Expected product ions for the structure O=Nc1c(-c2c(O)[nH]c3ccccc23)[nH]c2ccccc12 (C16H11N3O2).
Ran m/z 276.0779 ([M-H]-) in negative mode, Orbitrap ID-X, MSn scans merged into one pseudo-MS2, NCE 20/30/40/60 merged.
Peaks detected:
small peaks (≤ 5 %): 245.0714 [C16H9N2O-] 157.0406
mid-size peaks (5–30 %): 276.0770 [C16H10N3O2-] 217.0767 [C15H9N2-] 41.9984
big peaks (> 30 %): 246.0791 [C16H10N2O-]
